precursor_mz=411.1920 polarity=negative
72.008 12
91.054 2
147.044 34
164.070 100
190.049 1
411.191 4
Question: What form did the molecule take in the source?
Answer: [M-H]-
Question: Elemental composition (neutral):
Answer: C23H28N2O5
Question: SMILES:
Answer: C(NC(=O)NC(Cc1ccccc1)C(=O)O)C1(c2ccc(OC)cc2)CCOCC1
Question: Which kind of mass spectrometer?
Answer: Orbitrap ID-X
Question: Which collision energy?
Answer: stepped or merged NCE 15/20/30/60
